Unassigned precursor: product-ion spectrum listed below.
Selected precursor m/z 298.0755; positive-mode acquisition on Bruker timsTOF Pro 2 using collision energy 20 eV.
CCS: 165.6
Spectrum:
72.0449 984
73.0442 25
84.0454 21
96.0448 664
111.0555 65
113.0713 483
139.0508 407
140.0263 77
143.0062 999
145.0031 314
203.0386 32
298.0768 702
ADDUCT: [M+H]+
NEUTRAL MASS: 297.0680
PRECURSOR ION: C13H14ClFN3O2+
FRAGMENTS: 143.0062 C7H5ClF+; 96.0448 C5H6NO+; 72.0449 C3H6NO+
FORMULA: C13H13ClFN3O2
RDBE: 8
GROUPS: urea, benzene ring, aryl fluoride, aryl chloride
SMILES: Cc1cc(CNC(=O)NCc2ccc(F)c(Cl)c2)on1
NAME: 1-[(3-chloro-4-fluorophenyl)methyl]-3-[(3-methyl-1,2-oxazol-5-yl)methyl]urea
